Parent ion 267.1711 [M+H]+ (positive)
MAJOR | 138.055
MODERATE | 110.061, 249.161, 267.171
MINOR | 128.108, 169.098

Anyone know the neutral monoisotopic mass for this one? 266.1630
Candidate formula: C14H22N2O3
Formula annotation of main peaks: 249.161 C14H21N2O2+, 138.055 C7H8NO2+, 110.061 C6H8NO+
Which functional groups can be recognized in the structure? amide; alcohol; tertiary amine; furan
Connectivity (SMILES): CNC(=O)c1ccc(CN(C)C2CCCCC2O)o1
Instrument: Bruker timsTOF Pro 2
Energy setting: 20 eV
Collision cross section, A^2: 158.3
